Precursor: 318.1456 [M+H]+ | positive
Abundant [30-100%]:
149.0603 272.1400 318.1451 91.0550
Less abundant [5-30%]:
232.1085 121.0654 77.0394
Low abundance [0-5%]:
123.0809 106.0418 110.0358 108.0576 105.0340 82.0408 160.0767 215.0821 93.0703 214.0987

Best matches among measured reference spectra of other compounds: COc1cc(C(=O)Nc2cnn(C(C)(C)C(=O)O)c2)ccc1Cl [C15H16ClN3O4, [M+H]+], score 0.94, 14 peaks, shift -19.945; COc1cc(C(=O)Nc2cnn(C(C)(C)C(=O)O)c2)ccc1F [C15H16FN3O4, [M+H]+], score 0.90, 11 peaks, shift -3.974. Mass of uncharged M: 317.1376. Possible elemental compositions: C16H19N3O4 (+2.4 ppm), C13H23ClF3NO2 (+4.4 ppm), C9H24FN5O2S2 (+8.8 ppm); 41 CHNOPSFCl formulas within 10 ppm. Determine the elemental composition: C16H19N3O4. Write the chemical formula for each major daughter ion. 272.1400 C15H18N3O2+; 149.0603 C9H9O2+; 91.0550 C7H7+. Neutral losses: CH2O2 (formic acid (or H2O + CO)) to 272.1400. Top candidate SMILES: c1(C)ccc(C(=O)Nc2cnn(C(C)(C)C(=O)O)c2)cc1OC. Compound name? 2-[4-(3-methoxy-4-methylbenzamido)-1H-pyrazol-1-yl]-2-methylpropanoic acid. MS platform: Bruker timsTOF Pro 2. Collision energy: 20/40/60 eV combined. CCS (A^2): 184.5.
